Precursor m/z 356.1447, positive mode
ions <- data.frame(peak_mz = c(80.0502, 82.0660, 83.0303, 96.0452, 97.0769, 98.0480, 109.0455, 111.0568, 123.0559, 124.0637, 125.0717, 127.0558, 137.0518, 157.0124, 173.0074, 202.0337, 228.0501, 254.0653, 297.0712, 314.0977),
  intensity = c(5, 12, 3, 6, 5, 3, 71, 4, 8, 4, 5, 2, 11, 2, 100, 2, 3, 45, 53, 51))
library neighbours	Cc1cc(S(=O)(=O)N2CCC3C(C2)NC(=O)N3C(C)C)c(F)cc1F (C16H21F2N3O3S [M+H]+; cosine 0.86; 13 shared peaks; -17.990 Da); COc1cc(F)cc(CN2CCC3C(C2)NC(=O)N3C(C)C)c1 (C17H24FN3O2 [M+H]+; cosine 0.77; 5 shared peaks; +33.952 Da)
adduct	[M+H]+
formula	C16H22FN3O3S
diagnostic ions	109.0455 = fluorobenzyl
smiles	Cc1ccc(S(=O)(=O)N2CCC3C(C2)NC(=O)N3C(C)C)cc1F
instrument	Bruker timsTOF Pro 2
collision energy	40 eV
ccs	178.4
